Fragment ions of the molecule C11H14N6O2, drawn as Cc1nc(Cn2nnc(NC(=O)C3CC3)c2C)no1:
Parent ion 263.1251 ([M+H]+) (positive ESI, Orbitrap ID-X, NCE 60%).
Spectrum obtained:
41.0385 = 36% C3H5+, 42.0337 = 2% C2H4N+, 43.0177 = 7% C2H3O+, 56.0129 = 10% C2H2NO+, 56.0492 = 14% C3H6N+, 57.0445 = 6% C2H5N2+, 68.0491 = 2% C4H6N+, 69.0332 = 100% C4H5O+, 81.0444 = 7% C4H5N2+, 83.0600 = 41%, 84.0553 = 3% C3H6N3+, 98.0709 = 5% C4H8N3+, 108.0553 = 7%, 119.0600 = 3%, 125.0818 = 8% C5H9N4+
